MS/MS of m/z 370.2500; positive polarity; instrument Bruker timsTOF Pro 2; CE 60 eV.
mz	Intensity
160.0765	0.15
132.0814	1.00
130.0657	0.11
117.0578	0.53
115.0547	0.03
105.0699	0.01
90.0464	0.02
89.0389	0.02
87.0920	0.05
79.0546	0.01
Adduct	[M+H]+
Formula	C22H31N3O2
Fragments	160.0765 C10H10NO+; 132.0814 C9H10N+; 130.0657 C9H8N+; 117.0578 C8H7N+; 115.0547 C9H7+; 87.0920 C4H11N2+
Rdbe	9
Smiles	O=C(CCC1CCCC1)N1CCN(C(=O)C2CCCc3cccnc32)CC1
